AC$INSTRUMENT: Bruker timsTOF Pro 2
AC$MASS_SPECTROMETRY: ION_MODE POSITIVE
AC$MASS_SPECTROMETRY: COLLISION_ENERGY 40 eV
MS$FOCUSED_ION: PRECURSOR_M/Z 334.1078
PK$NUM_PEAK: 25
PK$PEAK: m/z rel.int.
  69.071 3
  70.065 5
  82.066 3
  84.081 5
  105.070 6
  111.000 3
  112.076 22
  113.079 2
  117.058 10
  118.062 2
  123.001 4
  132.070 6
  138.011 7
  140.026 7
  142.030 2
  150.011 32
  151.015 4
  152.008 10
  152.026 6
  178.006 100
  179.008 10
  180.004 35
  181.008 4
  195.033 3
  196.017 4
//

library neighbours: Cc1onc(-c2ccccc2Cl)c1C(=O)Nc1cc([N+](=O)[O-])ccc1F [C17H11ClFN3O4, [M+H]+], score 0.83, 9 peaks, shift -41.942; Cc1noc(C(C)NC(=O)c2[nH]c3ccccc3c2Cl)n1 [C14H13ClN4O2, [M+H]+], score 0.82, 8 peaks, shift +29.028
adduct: [M+H]+
formula: C15H16ClN5O2
fragments: 112.076 C6H10NO+; 84.081 C5H10N+; 70.065 C4H8N+
diagnostic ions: 84.081 = tetrahydropyridinium (piperidine type)
smiles: n1nn(-c2ccccc2Cl)cc1C(=O)NC1CCC(=O)NC1C
